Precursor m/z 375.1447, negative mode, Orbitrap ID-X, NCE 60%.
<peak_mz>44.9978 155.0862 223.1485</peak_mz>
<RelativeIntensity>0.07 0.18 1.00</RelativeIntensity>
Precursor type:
[M+HCOO]-
What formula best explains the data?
C19H22O5
What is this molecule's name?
13-Deoxy-Isogibberellic acid
SMILES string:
C=C1CC23CC1CCC2C1=CC2OC(=O)C(C)(C2O)C1C3C(=O)O
What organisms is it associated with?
Spinacia oleracea
